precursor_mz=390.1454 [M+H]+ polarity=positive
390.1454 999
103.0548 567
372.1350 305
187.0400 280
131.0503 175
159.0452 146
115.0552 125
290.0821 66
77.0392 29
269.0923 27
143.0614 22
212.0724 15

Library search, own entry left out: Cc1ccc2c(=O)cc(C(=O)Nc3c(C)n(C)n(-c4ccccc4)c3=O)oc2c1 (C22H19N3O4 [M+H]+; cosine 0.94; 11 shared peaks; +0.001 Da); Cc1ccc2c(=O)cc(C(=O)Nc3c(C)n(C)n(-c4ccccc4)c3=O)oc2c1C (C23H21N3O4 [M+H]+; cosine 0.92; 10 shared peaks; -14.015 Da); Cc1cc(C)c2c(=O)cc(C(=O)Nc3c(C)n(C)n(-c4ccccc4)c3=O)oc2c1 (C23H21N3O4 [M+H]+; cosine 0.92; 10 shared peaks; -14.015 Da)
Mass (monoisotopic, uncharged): 389.1376
Possible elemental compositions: C15H19N9O2S (-0.3 ppm), C22H19N3O4 (+1.5 ppm), C18H25ClFNO5 (-6.2 ppm), C14H21ClF5N5 (-6.3 ppm), C19H21ClFN5O (-9.6 ppm); 119 CHNOPSFCl formulas within 10 ppm
What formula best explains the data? C22H19N3O4
Notable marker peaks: 77.0392 = phenyl
Which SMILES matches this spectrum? Cc1ccc2oc(C(=O)Nc3c(C)n(C)n(-c4ccccc4)c3=O)cc(=O)c2c1
Name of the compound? N-(1,5-dimethyl-3-oxo-2-phenyl-2,3-dihydro-1H-pyrazol-4-yl)-6-methyl-4-oxo-4H-chromene-2-carboxamide
Instrument: Bruker timsTOF Pro 2
Energy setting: 20/40/60 eV combined
CCS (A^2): 198.8
